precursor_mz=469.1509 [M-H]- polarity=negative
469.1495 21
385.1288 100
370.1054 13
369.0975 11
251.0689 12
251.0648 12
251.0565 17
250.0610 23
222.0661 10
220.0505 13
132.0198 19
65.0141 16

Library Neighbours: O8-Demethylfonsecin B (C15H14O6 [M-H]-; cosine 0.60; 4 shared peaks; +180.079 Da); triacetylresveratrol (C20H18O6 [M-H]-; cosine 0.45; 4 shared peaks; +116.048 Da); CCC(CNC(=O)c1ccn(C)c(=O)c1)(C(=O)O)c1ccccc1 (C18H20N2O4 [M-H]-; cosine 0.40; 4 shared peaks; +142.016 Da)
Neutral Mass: 470.1590
Formula: C26H22N4O5
Smiles: COc1ccc(C2CC(c3c(O)cc(C)oc3=O)=Nc3c(C(=O)Nc4ccccc4)cnn32)cc1
Instrument: Orbitrap ID-X, MSn scans merged into one pseudo-MS2
Collision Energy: stepped or merged NCE 20/30/40/60
